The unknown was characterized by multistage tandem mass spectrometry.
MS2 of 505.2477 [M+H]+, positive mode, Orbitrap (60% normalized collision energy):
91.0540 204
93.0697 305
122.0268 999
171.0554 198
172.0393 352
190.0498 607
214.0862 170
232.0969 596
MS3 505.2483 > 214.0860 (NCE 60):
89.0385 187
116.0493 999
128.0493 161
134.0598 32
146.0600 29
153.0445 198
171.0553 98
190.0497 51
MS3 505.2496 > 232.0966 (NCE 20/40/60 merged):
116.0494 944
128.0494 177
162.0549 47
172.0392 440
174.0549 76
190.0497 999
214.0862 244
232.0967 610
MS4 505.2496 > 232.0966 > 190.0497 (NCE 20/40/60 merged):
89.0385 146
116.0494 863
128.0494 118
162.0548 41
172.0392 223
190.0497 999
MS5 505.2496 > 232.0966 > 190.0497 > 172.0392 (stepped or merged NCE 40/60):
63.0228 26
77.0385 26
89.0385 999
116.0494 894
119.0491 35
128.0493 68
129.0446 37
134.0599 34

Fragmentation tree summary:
C25H37N4O5S+ -(C12H25N3O3S)-> C13H12NO2+
Formula: C25H36N4O5S
Class: Organoheterocyclic compounds > Quinolines and derivatives
Smiles: C1(NC(=O)c2cc3ccccc3n(C(C)C)c2=O)CC2CCC(C1)N2CC(O)CN(C)S(C)(=O)=O
Name: Velusetrag
